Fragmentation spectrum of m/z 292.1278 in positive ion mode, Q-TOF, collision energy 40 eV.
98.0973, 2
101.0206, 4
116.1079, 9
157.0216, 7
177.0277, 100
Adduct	[M+H]+
Formula	C12H16F3N3O2
Fragments	177.0277 C6H4F3N2O+, 116.1079 C6H14NO+
Smiles	Cc1[nH]nc(C(F)(F)F)c1C(=O)N1CCCOC(C)C1
